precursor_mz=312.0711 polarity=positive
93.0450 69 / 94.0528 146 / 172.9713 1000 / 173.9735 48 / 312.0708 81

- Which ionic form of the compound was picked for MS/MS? [M+H]+
- Identify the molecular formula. C13H18BrN3O
- Structural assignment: CC1(C)CCCC1NC(=O)Nc1ccncc1Br
- MS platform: Bruker timsTOF Pro 2
- Energy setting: stepped 20/40/60 eV
- CCS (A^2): 170.8
